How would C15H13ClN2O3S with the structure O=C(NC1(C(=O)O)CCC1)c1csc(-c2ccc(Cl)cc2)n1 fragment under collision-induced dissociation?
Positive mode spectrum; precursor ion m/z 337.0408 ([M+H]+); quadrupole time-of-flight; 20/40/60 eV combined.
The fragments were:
150.0111 ... 14
159.0146 ... 5
193.9834 ... 26
221.9785 ... 100
239.9890 ... 6
291.0364 ... 82
337.0418 ... 4
Collision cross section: 179.7
